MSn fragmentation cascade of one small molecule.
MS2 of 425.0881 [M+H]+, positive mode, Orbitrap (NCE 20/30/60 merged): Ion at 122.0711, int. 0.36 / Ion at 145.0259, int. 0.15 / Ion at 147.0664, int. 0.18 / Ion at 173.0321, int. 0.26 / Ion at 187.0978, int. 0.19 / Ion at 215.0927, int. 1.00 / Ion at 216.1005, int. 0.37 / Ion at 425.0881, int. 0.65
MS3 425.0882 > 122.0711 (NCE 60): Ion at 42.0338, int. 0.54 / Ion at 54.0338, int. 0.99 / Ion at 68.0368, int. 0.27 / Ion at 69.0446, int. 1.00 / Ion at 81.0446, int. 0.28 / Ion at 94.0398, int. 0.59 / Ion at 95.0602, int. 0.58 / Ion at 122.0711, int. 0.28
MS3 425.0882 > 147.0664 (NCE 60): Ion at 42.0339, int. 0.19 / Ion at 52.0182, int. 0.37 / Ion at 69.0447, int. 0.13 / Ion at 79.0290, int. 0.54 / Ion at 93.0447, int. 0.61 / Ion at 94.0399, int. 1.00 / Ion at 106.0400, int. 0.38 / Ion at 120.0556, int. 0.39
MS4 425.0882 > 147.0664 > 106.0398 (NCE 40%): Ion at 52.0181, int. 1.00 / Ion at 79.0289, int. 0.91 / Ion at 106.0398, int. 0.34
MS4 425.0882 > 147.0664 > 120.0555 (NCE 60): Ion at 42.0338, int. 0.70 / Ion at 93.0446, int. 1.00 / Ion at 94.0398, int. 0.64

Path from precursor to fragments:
C18H16F3N4O3S+ -(C12H8F3NO3S)-> C6H8N3+
C18H16F3N4O3S+ -(C11H9F3O3S)-> C7H7N4+ -(C2H3N)-> C5H4N3+
C18H16F3N4O3S+ -(C11H9F3O3S)-> C7H7N4+ -(CHN)-> C6H6N3+
Predicted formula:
C18H15F3N4O3S
Annotated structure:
O=S(=O)(NCCn1ccn2nc(-c3ccco3)cc12)c1ccc(C(F)(F)F)cc1
